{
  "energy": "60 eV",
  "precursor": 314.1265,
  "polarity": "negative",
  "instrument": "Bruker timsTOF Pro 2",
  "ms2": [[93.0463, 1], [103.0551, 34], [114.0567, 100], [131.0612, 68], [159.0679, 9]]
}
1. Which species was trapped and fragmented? [M-H]-
2. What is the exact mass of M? 315.1331
3. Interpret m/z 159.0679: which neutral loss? C7H9NO3
4. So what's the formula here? C15H17N5O3
5. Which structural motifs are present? carboxylic acid; amide; benzene ring; pyrrolidine
6. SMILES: Cc1ccc(-c2nnn(CC(=O)N3CCCC3C(=O)O)n2)cc1
